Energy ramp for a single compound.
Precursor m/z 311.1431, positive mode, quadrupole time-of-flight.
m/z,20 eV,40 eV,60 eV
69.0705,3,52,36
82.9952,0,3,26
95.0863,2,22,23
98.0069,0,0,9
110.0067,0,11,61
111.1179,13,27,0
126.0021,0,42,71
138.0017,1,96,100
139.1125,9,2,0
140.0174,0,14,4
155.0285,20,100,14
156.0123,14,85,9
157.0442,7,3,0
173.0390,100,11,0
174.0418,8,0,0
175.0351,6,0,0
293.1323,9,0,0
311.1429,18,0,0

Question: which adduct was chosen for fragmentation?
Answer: [M+H]+
Question: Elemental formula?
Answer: C15H22N2O3S
Question: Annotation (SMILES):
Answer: Cc1sc(CNC(=O)CC2CCCC(C)C2)nc1C(=O)O
Question: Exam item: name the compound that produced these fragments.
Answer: 5-methyl-2-{[2-(3-methylcyclohexyl)acetamido]methyl}-1,3-thiazole-4-carboxylic acid
